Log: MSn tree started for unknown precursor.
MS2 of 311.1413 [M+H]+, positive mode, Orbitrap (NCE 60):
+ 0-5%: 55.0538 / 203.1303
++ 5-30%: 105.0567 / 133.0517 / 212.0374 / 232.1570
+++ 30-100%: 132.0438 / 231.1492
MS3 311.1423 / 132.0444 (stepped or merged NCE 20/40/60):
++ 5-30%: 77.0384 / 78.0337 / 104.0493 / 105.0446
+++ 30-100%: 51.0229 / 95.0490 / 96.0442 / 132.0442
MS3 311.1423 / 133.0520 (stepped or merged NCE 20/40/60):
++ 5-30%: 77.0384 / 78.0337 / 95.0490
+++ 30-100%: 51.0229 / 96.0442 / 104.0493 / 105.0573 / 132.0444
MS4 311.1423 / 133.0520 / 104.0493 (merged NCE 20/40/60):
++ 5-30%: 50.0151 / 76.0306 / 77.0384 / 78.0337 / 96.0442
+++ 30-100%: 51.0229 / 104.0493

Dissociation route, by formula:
C15H23N2O3S+, minus C7H17NO2S gives C8H6NO+
C15H23N2O3S+, minus C7H16NO2S gives C8H7NO+, minus CHO gives C7H6N+
Which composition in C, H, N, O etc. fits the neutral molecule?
C15H22N2O3S
Q: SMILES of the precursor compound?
c1(N(C)S(C)(=O)=O)ccc(C(=O)N2CCCCCC2)cc1
Identify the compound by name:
N-[4-(1-azepanylcarbonyl)phenyl]-N-methylmethanesulfonamide
